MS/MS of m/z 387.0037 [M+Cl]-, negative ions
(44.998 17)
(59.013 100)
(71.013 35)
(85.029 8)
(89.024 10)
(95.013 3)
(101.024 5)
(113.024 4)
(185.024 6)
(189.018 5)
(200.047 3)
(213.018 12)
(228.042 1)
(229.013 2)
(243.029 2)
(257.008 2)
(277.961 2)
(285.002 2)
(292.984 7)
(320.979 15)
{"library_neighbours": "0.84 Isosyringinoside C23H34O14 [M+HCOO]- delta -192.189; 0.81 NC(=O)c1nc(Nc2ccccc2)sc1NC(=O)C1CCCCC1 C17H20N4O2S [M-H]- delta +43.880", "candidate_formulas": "C16H13ClO7 (-1.9 ppm), C10H22ClO5PS2 (+2.3 ppm), C17H17ClO2S2 (-4.4 ppm); 78 CHNOPSFCl formulas within 5 ppm", "formula": "C16H13ClO7", "np_class": "Shikimates and Phenylpropanoids > Coumarins > Isocoumarins", "groups": "ketone; phenol; alcohol; methoxy; benzene ring", "smiles": "COC1=C(Cl)C(C)(O)c2c(oc(=O)c3c(O)cc(OC)cc23)C1=O", "name": "(1R)-2-chloro-1,7-dihydroxy-3,9-dimethoxy-1-methylbenzo[c]chromene-4,6-dione", "reported_from": "Rhizopycnis vagum", "instrument": "Orbitrap ID-X", "collision_energy": "NCE 60"}
